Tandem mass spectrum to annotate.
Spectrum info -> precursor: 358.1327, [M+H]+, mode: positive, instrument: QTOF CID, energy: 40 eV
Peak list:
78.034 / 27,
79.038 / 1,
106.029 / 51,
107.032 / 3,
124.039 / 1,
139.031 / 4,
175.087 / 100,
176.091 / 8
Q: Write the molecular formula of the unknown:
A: C19H20ClN3O2
Q: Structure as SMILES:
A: Cc1ccc(Cl)cc1CNC(=O)C1CCCN1C(=O)c1ccccn1
Q: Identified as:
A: (2S)-N-[(5-chloro-2-methylphenyl)methyl]-1-(pyridine-2-carbonyl)pyrrolidine-2-carboxamide
